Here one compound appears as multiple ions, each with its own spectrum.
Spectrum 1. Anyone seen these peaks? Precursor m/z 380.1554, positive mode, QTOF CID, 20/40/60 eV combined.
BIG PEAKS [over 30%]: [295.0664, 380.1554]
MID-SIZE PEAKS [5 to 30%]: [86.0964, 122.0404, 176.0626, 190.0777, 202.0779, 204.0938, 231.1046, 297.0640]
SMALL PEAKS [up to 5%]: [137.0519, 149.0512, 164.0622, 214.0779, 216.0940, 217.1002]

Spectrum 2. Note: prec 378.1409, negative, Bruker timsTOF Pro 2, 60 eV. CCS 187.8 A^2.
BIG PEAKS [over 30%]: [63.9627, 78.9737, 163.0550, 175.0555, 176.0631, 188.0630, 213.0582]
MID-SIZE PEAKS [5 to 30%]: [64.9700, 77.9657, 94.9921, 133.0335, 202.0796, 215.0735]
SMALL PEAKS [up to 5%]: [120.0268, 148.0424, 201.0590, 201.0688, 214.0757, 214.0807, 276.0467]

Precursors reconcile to 379.1481 from 380.1554 as [M+H]+; 379.1482 from 378.1409 as [M-H]-.
Question: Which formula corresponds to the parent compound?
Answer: C17H22FN5O2S
Question: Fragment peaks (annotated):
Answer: from the [M-H]- precursor, 188.0630 C10H7FN3-, 176.0631 C9H7FN3-, 78.9737 HNO2S-, 77.9657 NO2S-, 63.9627 O2S-
Question: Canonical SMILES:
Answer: O=S(=O)(NC1CCc2nnc(-c3ccc(F)cc3)n2C1)N1CCCCC1
Question: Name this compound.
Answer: N-[3-(4-fluorophenyl)-5H,6H,7H,8H-[1,2,4]triazolo[4,3-a]pyridin-6-yl]piperidine-1-sulfonamide
